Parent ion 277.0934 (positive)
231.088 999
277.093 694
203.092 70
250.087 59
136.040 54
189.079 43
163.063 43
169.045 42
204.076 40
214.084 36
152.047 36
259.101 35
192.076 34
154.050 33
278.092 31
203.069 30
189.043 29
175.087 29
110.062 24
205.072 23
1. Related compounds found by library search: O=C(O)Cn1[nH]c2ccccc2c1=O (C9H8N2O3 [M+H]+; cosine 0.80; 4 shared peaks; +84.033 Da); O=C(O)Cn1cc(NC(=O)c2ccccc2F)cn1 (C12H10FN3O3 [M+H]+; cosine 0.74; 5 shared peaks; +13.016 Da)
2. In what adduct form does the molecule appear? [M+H]+
3. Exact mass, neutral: 276.0859
4. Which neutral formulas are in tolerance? C12H12N4O4 (+1.0 ppm), C13H8N8 (-3.9 ppm), C8H19F2N2O2PS (-4.2 ppm); 32 CHNOPSFCl formulas within 10 ppm
5. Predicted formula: C12H12N4O4
6. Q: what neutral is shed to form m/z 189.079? C3H4O3
7. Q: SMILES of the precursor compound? c1(C(=O)Nc2cnn(CC(=O)O)c2)cc(C2CC2)on1
8. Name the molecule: 2-[4-(5-cyclopropyl-1,2-oxazole-3-amido)-1H-pyrazol-1-yl]acetic acid
9. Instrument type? Bruker timsTOF Pro 2
10. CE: 20 eV
11. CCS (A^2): 169.7
